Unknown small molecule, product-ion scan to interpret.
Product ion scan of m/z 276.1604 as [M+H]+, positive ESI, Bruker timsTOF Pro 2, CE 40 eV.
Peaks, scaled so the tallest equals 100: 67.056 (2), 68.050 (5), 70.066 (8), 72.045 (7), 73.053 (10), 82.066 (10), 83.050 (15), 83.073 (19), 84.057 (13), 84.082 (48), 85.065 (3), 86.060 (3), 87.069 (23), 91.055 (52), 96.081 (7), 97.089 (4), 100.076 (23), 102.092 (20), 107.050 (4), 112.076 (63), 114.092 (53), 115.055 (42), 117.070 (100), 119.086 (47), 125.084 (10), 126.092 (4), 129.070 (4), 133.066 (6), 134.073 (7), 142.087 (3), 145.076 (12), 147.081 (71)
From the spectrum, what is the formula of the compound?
C16H21NO3
Elucidated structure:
O=C(COc1ccc2c(c1)CCC2)N1CCCC1CO
